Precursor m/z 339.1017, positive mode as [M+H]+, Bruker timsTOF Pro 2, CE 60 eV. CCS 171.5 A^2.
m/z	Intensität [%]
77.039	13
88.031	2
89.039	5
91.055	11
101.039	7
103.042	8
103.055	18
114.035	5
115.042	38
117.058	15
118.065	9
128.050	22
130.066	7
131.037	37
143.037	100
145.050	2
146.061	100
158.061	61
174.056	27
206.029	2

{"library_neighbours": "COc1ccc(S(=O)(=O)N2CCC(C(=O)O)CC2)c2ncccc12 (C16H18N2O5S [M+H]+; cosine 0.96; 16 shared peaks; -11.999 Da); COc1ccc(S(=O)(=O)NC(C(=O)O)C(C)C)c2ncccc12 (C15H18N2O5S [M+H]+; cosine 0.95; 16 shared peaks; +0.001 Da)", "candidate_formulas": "C15H16ClFN4O2 (-0.5 ppm), C15H18N2O5S (+2.3 ppm), C8H16ClFN10S (-2.5 ppm), C17H16F2O5 (-6.4 ppm), C8H18F3N4O5P (-6.7 ppm); 95 CHNOPSFCl formulas within 10 ppm", "formula": "C15H18N2O5S", "fragments": "158.061 C10H8NO+; 146.061 C9H8NO+; 128.050 C9H6N+; 117.058 C8H7N+; 115.042 C8H5N+", "smiles": "O=C(O)C(CCC)NS(=O)(=O)c1ccc(OC)c2cccnc12"}
